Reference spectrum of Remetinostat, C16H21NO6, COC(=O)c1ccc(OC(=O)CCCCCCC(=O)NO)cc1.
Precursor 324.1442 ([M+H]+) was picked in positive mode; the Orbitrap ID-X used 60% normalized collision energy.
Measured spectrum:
tall, > 30 %: 55.0541 [C4H7+], 83.0853 [C6H11+], 93.0697 [C7H9+]
medium, 5–30 %: 55.0177 [C3H3O+], 67.0540 [C5H7+], 69.0697 [C5H9+], 91.0540 [C7H7+], 121.0282 [C7H5O2+]
